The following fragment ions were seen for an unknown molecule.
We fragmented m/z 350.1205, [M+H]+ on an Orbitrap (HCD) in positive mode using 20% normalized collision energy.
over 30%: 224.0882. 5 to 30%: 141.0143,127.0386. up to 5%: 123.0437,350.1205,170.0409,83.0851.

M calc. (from [M+H]+): 350.1205 - 1.0073 = 349.1132 Da
Elemental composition C18H17F2NO4 (+1.9 ppm, RDBE 10), picked from 39 formulas within 5 ppm.
Working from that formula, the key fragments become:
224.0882 C12H12F2NO+, loss of C6H6O3
141.0143 C7H3F2O+, loss of C11H15NO3
127.0386 C6H7O3+, loss of C12H11F2NO
Final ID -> O(c1cc(C)oc(=O)c1)C1CCN(C(=O)c2c(F)cccc2F)CC1 | C18H17F2NO4
